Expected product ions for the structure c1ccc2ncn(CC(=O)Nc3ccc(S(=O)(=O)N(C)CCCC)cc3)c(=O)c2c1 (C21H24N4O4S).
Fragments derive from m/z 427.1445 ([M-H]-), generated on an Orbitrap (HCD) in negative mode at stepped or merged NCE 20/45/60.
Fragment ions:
92.0499 ... 9; 145.0399 ... 100; 155.0038 ... 14; 159.0555 ... 81; 185.0345 ... 8;
241.1005 ... 15; 277.0847 ... 18; 427.1447 ... 98
